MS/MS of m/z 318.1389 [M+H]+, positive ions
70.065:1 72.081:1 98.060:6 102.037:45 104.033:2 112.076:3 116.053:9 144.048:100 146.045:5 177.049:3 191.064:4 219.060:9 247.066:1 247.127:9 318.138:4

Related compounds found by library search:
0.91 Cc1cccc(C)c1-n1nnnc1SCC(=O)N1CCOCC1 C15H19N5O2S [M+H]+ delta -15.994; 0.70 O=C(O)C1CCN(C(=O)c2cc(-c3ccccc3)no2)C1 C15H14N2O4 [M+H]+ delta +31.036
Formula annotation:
C15H19N5OS
What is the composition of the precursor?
C15H20N5OS+
Which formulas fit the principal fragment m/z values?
144.048 C6H10NOS+, 116.053 C5H10NS+, 102.037 C4H8NS+
Tentative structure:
Cc1ccc(-n2nnnc2SCC(=O)N2CCCC2)cc1C
Compound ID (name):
2-[1-(3,4-dimethylphenyl)tetrazol-5-yl]sulfanyl-1-pyrrolidin-1-ylethanone
MS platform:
Bruker timsTOF Pro 2
Which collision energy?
20 eV
Collision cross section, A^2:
177.5
